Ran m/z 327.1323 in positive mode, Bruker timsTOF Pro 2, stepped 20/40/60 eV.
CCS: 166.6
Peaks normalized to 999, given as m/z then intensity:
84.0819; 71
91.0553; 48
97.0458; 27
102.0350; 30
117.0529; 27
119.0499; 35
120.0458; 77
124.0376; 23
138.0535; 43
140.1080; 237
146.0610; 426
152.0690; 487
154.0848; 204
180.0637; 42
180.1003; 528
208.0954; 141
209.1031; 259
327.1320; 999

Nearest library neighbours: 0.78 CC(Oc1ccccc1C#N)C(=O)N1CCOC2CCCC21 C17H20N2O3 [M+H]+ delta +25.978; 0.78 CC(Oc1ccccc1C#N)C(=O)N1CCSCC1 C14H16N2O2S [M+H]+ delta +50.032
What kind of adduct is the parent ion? [M+H]+
Neutral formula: C16H17F3N2O2
Structure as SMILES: CC(Oc1ccccc1C#N)C(=O)N1CCCC(C(F)(F)F)C1
